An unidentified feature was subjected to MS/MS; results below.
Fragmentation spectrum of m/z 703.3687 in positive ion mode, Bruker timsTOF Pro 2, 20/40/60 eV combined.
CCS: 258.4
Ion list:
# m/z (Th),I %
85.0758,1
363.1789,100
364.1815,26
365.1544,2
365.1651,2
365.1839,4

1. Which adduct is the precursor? [2M+Na]+
2. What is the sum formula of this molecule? C19H24N4O2
3. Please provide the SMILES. Cc1ccc2c(CC(=O)N3CCC(N4CCNC4=O)CC3)c[nH]c2c1
4. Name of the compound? 1-{1-[2-(6-methyl-1H-indol-3-yl)acetyl]piperidin-4-yl}imidazolidin-2-one
